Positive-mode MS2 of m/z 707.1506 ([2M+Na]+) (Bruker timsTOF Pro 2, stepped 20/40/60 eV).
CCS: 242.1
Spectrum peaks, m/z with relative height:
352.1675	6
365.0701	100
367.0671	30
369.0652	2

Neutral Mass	342.0805
Formula	C15H19ClN2O3S
